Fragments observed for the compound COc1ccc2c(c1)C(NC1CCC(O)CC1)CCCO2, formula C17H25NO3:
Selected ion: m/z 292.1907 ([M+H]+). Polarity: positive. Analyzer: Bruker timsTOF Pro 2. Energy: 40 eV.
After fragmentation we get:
strong (>30%): 121.0653 [C8H9O+] 149.0601 [C9H9O2+] 177.0914 [C11H13O2+]
medium (5-30%): 91.0548 [C7H7+] 107.0497 [C7H7O+] 117.0703 [C9H9+] 135.0444 [C8H7O2+] 137.0601 [C8H9O2+] 145.0651 [C10H9O+] 146.0728 [C10H10O+] 149.0966 [C10H13O+] 162.0680 [C10H10O2+]
